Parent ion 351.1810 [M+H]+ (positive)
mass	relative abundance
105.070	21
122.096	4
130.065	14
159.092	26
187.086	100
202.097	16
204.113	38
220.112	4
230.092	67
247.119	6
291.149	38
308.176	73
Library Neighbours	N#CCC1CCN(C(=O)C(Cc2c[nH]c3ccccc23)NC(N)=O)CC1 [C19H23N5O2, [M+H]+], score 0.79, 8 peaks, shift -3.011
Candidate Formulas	C20H30OS2 (-0.2 ppm), C20H22N4O2 (-1.6 ppm), C13H22N10S (-3.5 ppm), C14H28Cl2N6 (-4.4 ppm); 24 CHNOPSFCl formulas within 5 ppm
Formula	C20H22N4O2
Fragments	308.176 C19H22N3O+; 291.149 C19H19N2O+; 230.092 C12H12N3O2+; 204.113 C11H14N3O+; 187.086 C11H11N2O+
Neutral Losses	CHNO (isocyanic acid) to 308.176
Smiles	CC(NC(=O)C(Cc1c[nH]c2ccccc12)NC(N)=O)c1ccccc1
Instrument	Orbitrap ID-X
Collision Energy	NCE 15%
